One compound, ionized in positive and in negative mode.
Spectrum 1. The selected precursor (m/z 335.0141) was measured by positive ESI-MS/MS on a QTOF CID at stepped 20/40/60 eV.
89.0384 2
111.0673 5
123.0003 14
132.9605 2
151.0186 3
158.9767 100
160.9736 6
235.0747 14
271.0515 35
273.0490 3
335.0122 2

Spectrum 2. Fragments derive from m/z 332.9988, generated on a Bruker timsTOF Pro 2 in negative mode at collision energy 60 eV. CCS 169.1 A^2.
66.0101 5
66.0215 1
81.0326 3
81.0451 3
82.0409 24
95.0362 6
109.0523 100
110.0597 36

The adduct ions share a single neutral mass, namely 334.0068 from 335.0141 as [M+H]+; 334.0061 from 332.9988 as [M-H]-.
Give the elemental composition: C11H12Cl2N4O2S
Fragmentation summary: from the [M-H]- precursor, 109.0523 C4H5N4-, 95.0362 C3H3N4-, 82.0409 C3H4N3-, 81.0451 C4H5N2-
Best-matching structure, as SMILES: Cc1nc(NS(=O)(=O)Cc2c(Cl)cccc2Cl)n(C)n1
Compound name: 1-(2,6-dichlorophenyl)-N-(1,3-dimethyl-1H-1,2,4-triazol-5-yl)methanesulfonamide
